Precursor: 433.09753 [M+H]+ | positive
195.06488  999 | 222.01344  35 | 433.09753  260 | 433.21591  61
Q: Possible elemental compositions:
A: C15H16N10O2S2 (+0.8 ppm), C21H21ClN2O4S (-1.9 ppm), C16H23F3O6S2 (+3.3 ppm); 150 CHNOPSFCl formulas within 5 ppm
Q: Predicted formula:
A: C21H21ClN2O4S
Q: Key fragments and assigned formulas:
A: 222.01344 C11H9ClNS+, 195.06488 C10H11O4+
Q: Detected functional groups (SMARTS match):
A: amide, methoxy, benzene ring, thiazole, aryl chloride
Q: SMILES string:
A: COc1cc(C(=O)NCCc2csc(-c3ccc(Cl)cc3)n2)cc(OC)c1OC
Q: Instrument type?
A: Orbitrap ID-X
Q: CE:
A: 20% (normalized)
